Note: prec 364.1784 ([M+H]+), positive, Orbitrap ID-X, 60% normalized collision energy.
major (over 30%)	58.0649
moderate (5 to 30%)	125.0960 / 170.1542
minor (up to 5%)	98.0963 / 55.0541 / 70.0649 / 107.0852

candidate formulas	C19H26ClN3O2 (-0.6 ppm), C10H28ClFN7O2P (-0.9 ppm), C16H30Cl2F3N (+1.1 ppm), C12H25F4N5OS (-1.3 ppm), C20H21N5O2 (+4.4 ppm); 26 CHNOPSFCl formulas within 5 ppm
formula	C19H26ClN3O2
precursor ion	C19H27ClN3O2+
fragments	170.1542 C10H20NO+, 125.0960 C8H13O+, 98.0963 C6H12N+, 58.0649 C3H8N+, 55.0541 C4H7+
smiles	CC(C)C1(CO)CCCN(CCc2nc(-c3cccc(Cl)c3)no2)C1
